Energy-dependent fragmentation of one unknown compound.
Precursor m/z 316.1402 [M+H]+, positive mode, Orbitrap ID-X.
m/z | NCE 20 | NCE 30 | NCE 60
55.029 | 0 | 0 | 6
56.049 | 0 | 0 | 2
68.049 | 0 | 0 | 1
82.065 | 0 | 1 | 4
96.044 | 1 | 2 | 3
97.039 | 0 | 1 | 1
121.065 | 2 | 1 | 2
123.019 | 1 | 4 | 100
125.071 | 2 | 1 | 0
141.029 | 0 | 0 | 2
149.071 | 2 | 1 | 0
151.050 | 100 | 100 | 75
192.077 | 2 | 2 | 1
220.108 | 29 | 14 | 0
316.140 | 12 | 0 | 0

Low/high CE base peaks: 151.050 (C7H7N2O2+) / 123.019 (C5H3N2O2+).
Question: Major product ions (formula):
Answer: 220.108 C11H14N3O2+; 151.050 C7H7N2O2+; 123.019 C5H3N2O2+
Question: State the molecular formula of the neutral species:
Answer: C15H17N5O3
Question: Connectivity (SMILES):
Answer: O=C(c1cnn2c1OCCC2)N1CCC(Oc2cccnn2)C1
